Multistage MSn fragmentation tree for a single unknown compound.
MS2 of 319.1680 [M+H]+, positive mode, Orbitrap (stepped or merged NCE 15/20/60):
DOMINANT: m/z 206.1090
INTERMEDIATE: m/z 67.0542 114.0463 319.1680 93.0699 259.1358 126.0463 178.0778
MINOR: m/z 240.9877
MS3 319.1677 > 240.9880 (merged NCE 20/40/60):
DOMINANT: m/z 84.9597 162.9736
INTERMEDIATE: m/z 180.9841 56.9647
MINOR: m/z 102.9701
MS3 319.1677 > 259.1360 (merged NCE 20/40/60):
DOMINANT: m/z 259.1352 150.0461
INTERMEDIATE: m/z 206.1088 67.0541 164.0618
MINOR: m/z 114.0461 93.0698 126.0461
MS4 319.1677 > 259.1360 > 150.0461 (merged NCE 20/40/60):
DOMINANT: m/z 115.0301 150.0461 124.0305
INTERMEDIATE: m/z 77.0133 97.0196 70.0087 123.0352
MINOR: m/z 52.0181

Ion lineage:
C15H20FN6O+ -(CH4N2O)-> C14H16FN4+ -(C7H11N)-> C7H5FN3+
Which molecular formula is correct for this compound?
C15H19FN6O
Translate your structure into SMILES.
n1nn(C2CC3CCC(C2)N3c2ncc(F)cn2)cc1COC
